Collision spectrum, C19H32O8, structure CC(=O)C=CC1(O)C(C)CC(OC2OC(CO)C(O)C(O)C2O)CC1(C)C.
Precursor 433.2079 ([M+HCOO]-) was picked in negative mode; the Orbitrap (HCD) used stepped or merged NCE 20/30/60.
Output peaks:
strong (>30%): 44.9978
medium (5-30%): 59.0135 89.0241 387.2002 433.2066
weak (<5%): 71.0135 101.0240 161.0453
